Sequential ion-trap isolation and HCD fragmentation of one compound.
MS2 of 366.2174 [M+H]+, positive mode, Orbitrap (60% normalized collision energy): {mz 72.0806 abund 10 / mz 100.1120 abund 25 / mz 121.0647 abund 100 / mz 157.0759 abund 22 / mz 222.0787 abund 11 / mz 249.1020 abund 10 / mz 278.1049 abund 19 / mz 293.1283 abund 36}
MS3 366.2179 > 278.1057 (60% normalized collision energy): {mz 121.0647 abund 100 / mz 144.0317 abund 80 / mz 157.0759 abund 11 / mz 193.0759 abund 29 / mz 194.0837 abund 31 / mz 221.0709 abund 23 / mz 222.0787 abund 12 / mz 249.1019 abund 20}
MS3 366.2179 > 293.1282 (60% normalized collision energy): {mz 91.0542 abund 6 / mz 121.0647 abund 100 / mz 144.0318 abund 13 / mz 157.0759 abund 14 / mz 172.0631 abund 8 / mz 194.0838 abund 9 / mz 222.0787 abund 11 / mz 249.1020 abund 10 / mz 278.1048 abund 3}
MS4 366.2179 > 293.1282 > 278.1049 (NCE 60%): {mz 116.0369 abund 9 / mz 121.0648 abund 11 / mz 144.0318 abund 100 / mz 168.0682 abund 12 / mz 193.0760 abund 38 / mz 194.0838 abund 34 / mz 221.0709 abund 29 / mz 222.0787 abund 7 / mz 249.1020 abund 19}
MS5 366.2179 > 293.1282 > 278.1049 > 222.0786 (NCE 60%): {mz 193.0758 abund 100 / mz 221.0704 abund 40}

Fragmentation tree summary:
C22H28N3O2+ -(C5H14N)-> C17H14N2O2+
C22H28N3O2+ -(C4H11N)-> C18H17N2O2+ -(CH3)-> C17H14N2O2+ -(C3H4O)-> C14H10N2O+
FORMULA: C22H27N3O2
NAME: Caroverine
SMILES: CCN(CC)CCn1c(=O)c(Cc2ccc(OC)cc2)nc2ccccc21
